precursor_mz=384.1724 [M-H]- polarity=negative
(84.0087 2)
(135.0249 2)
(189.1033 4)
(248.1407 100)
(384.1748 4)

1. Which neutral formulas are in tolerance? C9H24F5N9S (+0.3 ppm), C21H24FN3O3 (-1.3 ppm), C15H29ClFN3O5 (+4.4 ppm); 38 CHNOPSFCl formulas within 5 ppm
2. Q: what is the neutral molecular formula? C21H24FN3O3
3. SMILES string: OC1CC(C(=O)NCc2ccncc2CC)N(C(=O)Cc2ccccc2F)C1
4. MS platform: Orbitrap ID-X
5. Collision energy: NCE 20%
